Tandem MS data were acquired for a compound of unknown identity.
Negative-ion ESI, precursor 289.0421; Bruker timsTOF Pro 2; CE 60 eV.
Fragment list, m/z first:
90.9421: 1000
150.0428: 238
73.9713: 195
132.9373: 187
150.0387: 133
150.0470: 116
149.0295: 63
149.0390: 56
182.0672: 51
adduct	[M-H]-
formula	C11H15ClN2O3S
smiles	C(NC(=O)c1snc(O)c1Cl)C1(OC)CCCC1
name	4-chloro-3-hydroxy-N-[(1-methoxycyclopentyl)methyl]-1,2-thiazole-5-carboxamide
